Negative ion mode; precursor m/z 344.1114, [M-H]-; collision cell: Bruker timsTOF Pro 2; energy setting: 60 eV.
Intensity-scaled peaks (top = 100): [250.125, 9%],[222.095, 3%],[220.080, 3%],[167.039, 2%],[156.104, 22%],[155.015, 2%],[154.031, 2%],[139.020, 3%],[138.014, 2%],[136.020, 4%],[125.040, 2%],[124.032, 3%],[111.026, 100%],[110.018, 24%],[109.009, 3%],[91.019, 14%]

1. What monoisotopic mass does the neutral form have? 345.1188
2. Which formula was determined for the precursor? C16H17F3NO4-
3. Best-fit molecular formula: C16H18F3NO4
4. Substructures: carboxylic acid; amide; benzene ring; piperidine; aryl fluoride
5. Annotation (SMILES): O=C(O)CCC1CCCN(C(=O)c2ccc(F)cc2OC(F)F)C1
